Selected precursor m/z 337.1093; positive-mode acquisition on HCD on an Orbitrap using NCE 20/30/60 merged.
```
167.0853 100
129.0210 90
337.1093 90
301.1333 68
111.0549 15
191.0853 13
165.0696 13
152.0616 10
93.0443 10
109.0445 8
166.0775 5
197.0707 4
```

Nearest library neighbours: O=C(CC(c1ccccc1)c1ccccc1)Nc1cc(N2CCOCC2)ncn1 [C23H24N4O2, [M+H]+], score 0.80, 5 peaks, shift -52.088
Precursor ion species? [M+H]+
Possible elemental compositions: C10H23ClF2N4S2 (-0.1 ppm), C18H21FOS2 (+0.7 ppm), C20H17ClN2O (-2.7 ppm), C13H13F5N4O (+3.2 ppm), C7H16ClF3N8O2 (-4.9 ppm); 45 CHNOPSFCl formulas within 5 ppm
Empirical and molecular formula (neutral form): C20H17ClN2O
Annotated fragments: 301.1333 C20H17N2O+, 191.0853 C15H11+, 167.0853 C13H11+, 165.0696 C13H9+, 129.0210 C5H6ClN2+
Which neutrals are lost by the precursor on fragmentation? ClH (hydrogen chloride) to 301.1333
Functional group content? amide; benzene ring; pyridine; aryl chloride
Structure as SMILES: O=C(CC(c1ccccc1)c1ccccc1)Nc1cccnc1Cl
